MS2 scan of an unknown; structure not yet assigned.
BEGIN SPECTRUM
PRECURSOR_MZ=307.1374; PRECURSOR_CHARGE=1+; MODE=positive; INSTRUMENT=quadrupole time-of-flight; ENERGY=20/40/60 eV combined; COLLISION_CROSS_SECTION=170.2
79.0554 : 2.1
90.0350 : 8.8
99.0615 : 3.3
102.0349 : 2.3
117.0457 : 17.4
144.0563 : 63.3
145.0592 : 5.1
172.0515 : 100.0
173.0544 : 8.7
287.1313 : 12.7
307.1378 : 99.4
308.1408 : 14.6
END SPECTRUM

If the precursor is [M+H]+, then M = 307.1374 - 1.0073 = 306.1301 Da.
Candidates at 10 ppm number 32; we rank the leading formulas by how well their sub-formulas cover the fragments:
C15H16F2N4O +3.0 ppm, 94%
C10H14N10O2 0.0 ppm, 87%
C13H21F2N2O2P -2.4 ppm, 87%
C14H21ClF2N2O -3.0 ppm, 87%
C14H18N4O4 -8.8 ppm, 85%
The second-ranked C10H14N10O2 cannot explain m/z 287.1313, whereas C15H16F2N4O assigns it as C15H16FN4O+.
Note: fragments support C15H16F2N4O best. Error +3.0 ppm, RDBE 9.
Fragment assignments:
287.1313 C15H16FN4O+, loss of hydrogen fluoride (FH)
172.0515 C9H6N3O+, loss of C6H11F2N
99.0615 C6H8F+, loss of C9H9FN4O
Putative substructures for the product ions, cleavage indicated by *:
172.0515 *C(=O)c1cccc(-c2ncn[nH]2)c1
Correct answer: CC1CN(C(=O)c2cccc(-c3ncn[nH]3)c2)CCC1(F)F with formula C15H16F2N4O
